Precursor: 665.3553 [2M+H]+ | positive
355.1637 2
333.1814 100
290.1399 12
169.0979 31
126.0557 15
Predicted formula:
C18H24N2O4
Major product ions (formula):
333.1814 C18H25N2O4+, 290.1399 C16H20NO4+, 169.0979 C8H13N2O2+, 126.0557 C6H8NO2+
IHD?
8
Resolved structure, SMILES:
CN1CC(C(=O)NCCOc2cccc3c2OC(C)(C)C3)CC1=O
Title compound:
N-{2-[(2,2-dimethyl-2,3-dihydro-1-benzofuran-7-yl)oxy]ethyl}-1-methyl-5-oxopyrrolidine-3-carboxamide
Instrument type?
Bruker timsTOF Pro 2
Which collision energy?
40 eV
Collision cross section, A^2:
250.6
